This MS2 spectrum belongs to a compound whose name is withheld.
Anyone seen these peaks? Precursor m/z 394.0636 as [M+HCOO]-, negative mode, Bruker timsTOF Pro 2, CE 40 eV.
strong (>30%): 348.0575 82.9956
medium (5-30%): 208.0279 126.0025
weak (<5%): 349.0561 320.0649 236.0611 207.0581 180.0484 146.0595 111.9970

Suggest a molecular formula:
C16H16ClN3O2S
Annotation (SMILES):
O=C(NC1CCN(C(=O)c2ccncc2Cl)CC1)c1ccsc1
Name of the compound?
N-[1-(3-chloropyridine-4-carbonyl)piperidin-4-yl]thiophene-3-carboxamide
